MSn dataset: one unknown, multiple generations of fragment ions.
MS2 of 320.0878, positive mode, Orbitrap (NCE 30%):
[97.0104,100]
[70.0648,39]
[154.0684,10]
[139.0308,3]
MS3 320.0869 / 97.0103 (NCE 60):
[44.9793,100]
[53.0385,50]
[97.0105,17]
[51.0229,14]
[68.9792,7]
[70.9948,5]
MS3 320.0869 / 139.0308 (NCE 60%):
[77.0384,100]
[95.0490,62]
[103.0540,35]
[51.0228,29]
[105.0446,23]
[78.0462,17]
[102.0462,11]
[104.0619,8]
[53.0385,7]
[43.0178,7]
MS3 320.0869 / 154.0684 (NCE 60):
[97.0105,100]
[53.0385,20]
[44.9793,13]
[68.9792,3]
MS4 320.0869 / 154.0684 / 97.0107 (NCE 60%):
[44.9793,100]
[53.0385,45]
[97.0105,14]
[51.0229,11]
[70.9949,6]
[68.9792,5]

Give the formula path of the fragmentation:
C17H19ClNOS+, minus C12H14ClNO gives C5H5S+
C17H19ClNOS+, minus C9H11NOS gives C8H8Cl+
C17H19ClNOS+, minus C9H7ClO gives C8H12NS+, minus C3H7N gives C5H5S+
By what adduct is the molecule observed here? [M+H]+. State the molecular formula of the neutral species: C17H18ClNOS. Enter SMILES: O=C(CCc1cccc(Cl)c1)N(Cc1ccsc1)C1CC1.
